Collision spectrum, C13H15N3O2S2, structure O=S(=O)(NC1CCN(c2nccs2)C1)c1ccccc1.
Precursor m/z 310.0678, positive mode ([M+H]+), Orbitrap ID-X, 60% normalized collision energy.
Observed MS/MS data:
153.048 340 C7H9N2S+
138.024 111 C6H6N2S+
137.017 160 C6H5N2S+
136.021 86 C7H6NS+
129.012 108 C4H5N2OS+
126.037 92 C6H8NS+
126.024 153 C5H6N2S+
125.017 161 C5H5N2S+
114.024 630 C4H6N2S+
113.017 999 C4H5N2S+
111.001 78 C4H3N2S+
101.017 71 C3H5N2S+
95.049 137
86.006 437 C3H4NS+
68.049 111 C4H6N+
56.049 129 C3H6N+
